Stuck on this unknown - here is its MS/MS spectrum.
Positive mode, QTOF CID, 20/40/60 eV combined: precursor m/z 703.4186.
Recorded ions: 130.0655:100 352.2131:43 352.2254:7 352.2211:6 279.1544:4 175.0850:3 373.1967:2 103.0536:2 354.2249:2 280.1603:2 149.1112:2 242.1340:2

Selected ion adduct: [2M+H]+. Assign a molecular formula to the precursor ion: C40H51N10O2+. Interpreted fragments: 352.2131 C20H26N5O+, 130.0655 C9H8N+. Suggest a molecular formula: C20H25N5O. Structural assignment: Cc1nn(C)c(C)c1C1C(NCc2cccc3[nH]ccc23)CC(=O)N1C.
